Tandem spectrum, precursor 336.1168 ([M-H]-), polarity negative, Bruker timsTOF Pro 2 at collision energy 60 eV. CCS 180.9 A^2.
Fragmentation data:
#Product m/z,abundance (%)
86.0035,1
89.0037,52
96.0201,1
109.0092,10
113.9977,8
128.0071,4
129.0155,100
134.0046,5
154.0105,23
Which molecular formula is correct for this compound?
C16H17F2N3O3
Which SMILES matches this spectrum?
CC(C)C(NC(=O)c1c(O)cc(F)cc1F)c1nc(C2CC2)no1
What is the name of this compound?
N-[1-(3-cyclopropyl-1,2,4-oxadiazol-5-yl)-2-methylpropyl]-2,4-difluoro-6-hydroxybenzamide
